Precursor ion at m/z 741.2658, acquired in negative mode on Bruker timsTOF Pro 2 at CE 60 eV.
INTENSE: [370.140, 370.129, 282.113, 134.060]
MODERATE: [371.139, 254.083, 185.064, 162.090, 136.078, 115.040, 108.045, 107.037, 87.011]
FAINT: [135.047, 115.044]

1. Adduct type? [2M-H]-
2. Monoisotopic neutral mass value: 371.1369
3. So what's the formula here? C20H21NO6
4. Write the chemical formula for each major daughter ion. 254.083 C15H12NO3-, 185.064 C12H9O2-, 136.078 C8H10NO-, 115.040 C5H7O3-, 107.037 C6H5NO-
5. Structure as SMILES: CCOc1ccccc1Oc1ccccc1C(=O)N1CCOC(C(=O)O)C1
